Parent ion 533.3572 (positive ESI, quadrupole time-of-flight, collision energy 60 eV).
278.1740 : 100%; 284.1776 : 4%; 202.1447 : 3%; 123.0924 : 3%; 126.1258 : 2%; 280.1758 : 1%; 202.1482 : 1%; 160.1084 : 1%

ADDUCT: [2M+Na]+
FORMULA: C14H25NO3
SMILES: CC(C)C1(CO)CCN(C(=O)COCC2CC2)C1
